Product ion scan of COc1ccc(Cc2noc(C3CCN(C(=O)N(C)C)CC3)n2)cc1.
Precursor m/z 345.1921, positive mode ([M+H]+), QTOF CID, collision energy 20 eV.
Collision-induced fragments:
72.0446 76 C3H6NO+
84.0810 45 C5H10N+
112.0761 534 C6H10NO+
121.0653 457 C8H9O+
137.0717 25 C7H9N2O+
163.0871 48 C9H11N2O+
189.0669 999 C10H9N2O2+
272.1395 33 C15H18N3O2+
300.1348 463 C16H18N3O3+
345.1925 521 C18H25N4O3+
